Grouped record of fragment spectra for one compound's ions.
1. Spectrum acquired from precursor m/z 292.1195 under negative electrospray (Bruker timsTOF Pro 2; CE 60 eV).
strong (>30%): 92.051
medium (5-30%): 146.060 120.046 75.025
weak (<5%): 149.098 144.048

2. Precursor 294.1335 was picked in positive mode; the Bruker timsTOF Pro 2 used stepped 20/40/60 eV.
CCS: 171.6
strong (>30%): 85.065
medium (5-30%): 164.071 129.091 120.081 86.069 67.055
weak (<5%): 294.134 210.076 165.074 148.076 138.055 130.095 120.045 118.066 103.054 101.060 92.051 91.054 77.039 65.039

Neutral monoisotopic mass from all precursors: 293.1268 from 292.1195 as [M-H]-; 293.1262 from 294.1335 as [M+H]+.
Formula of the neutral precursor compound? C15H19NO5
Q: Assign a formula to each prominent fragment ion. from the [M+H]+ precursor, 164.071 C9H10NO2+, 129.091 C7H13O2+, 120.081 C8H10N+, 85.065 C5H9O+, 67.055 C5H7+
Annotation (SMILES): CC(OCC1CCCO1)C(=O)Nc1ccc(C(=O)O)cc1
